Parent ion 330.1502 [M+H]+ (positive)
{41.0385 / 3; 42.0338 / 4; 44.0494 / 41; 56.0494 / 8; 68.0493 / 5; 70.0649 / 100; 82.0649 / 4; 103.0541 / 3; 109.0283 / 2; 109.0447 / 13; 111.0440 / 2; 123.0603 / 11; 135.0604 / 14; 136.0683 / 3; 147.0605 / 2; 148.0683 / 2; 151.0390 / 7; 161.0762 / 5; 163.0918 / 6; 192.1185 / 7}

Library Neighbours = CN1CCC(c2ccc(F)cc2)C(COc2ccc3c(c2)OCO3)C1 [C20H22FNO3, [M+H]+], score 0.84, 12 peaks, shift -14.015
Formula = C19H20FNO3
Fragments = 192.1185 C12H15FN+; 151.0390 C8H7O3+; 135.0604 C9H8F+; 123.0603 C8H8F+; 109.0447 C7H6F+; 70.0649 C4H8N+; 56.0494 C3H6N+; 44.0494 C2H6N+
Rdbe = 10
Class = Phenylpiperidines
Smiles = Fc1ccc(C2CCNCC2COc2ccc3c(c2)OCO3)cc1
Name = paroxetine
Instrument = Orbitrap ID-X
Collision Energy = 60% (normalized)
